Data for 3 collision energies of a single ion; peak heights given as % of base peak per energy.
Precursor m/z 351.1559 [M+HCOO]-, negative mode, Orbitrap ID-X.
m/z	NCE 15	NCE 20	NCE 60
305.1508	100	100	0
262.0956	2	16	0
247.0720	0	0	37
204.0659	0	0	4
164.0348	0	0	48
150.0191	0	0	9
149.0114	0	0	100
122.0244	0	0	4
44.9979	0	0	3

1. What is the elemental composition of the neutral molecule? C16H22N2O4
2. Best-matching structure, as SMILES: c1c(NC(=O)C2CCCC(=O)N2)ccc(OC(C)C)c1OC
